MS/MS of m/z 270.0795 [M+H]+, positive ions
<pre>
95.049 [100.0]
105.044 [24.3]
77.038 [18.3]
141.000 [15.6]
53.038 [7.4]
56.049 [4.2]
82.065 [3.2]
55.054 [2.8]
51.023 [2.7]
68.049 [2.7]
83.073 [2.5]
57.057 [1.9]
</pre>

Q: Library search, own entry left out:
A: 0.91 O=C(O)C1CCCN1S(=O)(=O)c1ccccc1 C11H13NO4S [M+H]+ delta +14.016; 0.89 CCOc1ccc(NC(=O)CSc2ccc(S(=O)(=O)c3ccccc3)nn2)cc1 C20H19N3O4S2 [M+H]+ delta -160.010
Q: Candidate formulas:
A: C12H15NO4S (+0.2 ppm), C11H13FN3O2P (-2.7 ppm), C13H8FN5O (+3.5 ppm), C13H11N5S (-4.8 ppm); 11 CHNOPSFCl formulas within 5 ppm
Q: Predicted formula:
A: C12H15NO4S
Q: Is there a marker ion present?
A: 77.038 = phenyl
Q: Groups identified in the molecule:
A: carboxylic acid; sulfonamide; benzene ring; piperidine
Q: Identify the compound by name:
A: 1-(phenylsulfonyl)piperidine-3-carboxylic acid
Q: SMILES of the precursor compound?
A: O=C(O)C1CCCN(S(=O)(=O)c2ccccc2)C1
Q: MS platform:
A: Orbitrap ID-X
Q: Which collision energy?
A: NCE 60%
